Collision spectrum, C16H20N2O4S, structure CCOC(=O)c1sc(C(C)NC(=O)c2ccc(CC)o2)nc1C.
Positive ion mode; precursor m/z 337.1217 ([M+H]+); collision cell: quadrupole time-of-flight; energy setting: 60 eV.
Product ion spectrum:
pk 170.0279 100; pk 126.0378 79; pk 123.0446 62; pk 73.0117 29; pk 70.9962 7; pk 108.0211 5; pk 152.0170 5; pk 144.0120 4; pk 124.0221 4; pk 100.0222 3; pk 67.0552 2
